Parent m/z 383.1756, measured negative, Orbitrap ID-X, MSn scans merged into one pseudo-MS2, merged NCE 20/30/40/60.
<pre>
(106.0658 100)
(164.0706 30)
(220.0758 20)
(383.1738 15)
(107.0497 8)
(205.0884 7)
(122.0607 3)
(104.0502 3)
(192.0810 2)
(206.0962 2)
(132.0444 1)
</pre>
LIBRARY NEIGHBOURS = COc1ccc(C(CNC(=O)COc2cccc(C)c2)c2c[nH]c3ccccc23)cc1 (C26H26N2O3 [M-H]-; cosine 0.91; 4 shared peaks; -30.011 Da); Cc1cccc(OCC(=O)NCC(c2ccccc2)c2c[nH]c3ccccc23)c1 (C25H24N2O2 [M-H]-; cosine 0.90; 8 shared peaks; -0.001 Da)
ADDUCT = [M-H]-
CANDIDATE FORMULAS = C12H26ClF5N6 (+0.3 ppm), C20H24F4N2O (+1.0 ppm), C25H24N2O2 (-2.3 ppm), C16H26FN6O2P (-2.6 ppm); 42 CHNOPSFCl formulas within 5 ppm
FORMULA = C25H24N2O2
PRECURSOR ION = C25H23N2O2-
SMILES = c1cccc2c(C(CNC(=O)COc3ccc(C)cc3)c3ccccc3)c[nH]c12
NAME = N-[2-(1H-indol-3-yl)-2-phenylethyl]-2-(4-methylphenoxy)acetamide
